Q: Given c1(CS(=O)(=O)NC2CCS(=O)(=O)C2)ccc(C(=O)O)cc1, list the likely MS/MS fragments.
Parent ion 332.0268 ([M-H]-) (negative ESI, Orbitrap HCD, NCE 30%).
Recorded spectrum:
Mass	rel. int.	assignment
63.9620	0.24	O2S-
78.9855	1.00	CH3O2S-
79.9808	0.06	H2NO2S-
104.9887	0.07	C2H3NO2S-
116.0174	0.04	C4H6NOS-
135.0451	0.08	C8H7O2-
144.0817	0.09
170.0281	0.41	C7H8NO2S-
188.0716	0.04
196.9828	0.08	C4H7NO4S2-
197.9900	0.12	C4H8NO4S2-
211.9699	0.07
214.0182	0.69	C8H8NO4S-
240.0341	0.11	C10H10NO4S-
252.0343	0.50	C11H10NO4S-
268.0652	0.04	C12H14NO4S-
332.0286	0.13	C12H14NO6S2-
